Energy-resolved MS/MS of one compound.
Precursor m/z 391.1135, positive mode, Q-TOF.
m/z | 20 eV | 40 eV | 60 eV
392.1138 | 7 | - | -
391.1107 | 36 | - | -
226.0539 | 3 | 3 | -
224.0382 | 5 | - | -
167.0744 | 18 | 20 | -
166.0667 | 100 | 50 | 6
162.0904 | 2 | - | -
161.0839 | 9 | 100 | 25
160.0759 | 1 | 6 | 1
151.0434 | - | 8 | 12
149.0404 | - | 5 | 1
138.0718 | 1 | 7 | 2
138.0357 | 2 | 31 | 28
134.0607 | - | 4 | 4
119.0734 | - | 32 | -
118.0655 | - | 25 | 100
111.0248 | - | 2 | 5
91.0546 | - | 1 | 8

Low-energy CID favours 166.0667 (C9H9FNO+), whereas high-energy CID favours 118.0655 (C8H8N+).
Which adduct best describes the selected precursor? [M+H]+
Write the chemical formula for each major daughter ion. 166.0667 C9H9FNO+; 161.0839 C10H11NO+; 138.0357 C7H5FNO+; 119.0734 C8H9N+; 118.0655 C8H8N+
Write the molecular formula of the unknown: C19H19FN2O4S
Which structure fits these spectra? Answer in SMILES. S(=O)(=O)(c1ccc2c(c1)CCN2C(C)=O)N1CC(C)Oc2cc(F)ccc21
What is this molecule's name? 1-{5-[(7-fluoro-2-methyl-3,4-dihydro-2H-1,4-benzoxazin-4-yl)sulfonyl]-2,3-dihydro-1H-indol-1-yl}ethan-1-one
